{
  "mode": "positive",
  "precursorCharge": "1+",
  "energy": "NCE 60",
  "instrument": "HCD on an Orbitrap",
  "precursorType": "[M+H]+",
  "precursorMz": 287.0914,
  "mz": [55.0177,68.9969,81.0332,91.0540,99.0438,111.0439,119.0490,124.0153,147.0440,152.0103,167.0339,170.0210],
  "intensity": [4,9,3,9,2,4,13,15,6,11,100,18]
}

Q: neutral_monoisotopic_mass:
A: 286.0841
Q: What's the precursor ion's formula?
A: C16H15O5+
Q: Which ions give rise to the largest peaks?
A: 167.0339 C8H7O4+; 152.0103 C7H4O4+; 124.0153 C6H4O3+; 119.0490 C8H7O+; 91.0540 C7H7+
Q: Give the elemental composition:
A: C16H14O5
Q: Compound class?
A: Phenylpropanoids and polyketides > Linear 1,3-diarylpropanoids
Q: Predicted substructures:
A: ketone, phenol, methoxy, benzene ring
Q: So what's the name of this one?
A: Helichrysetin
Q: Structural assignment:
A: COc1cc(O)cc(O)c1C(=O)C=Cc1ccc(O)cc1
